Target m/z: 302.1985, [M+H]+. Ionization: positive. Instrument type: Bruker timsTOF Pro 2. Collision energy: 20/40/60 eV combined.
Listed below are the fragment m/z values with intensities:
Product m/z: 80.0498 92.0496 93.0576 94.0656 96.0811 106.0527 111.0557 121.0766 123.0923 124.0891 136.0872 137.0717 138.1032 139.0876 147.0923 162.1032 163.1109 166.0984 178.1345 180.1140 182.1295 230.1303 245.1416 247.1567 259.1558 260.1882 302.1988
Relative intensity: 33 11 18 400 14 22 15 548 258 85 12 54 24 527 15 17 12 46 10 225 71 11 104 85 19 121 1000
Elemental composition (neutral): C16H23N5O. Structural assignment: CCc1ncc(CN2CCCC(c3nnc(C)o3)C2C)cn1. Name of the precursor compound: 2-ethyl-5-{[(2S,3S)-2-methyl-3-(5-methyl-1,3,4-oxadiazol-2-yl)piperidin-1-yl]methyl}pyrimidine.
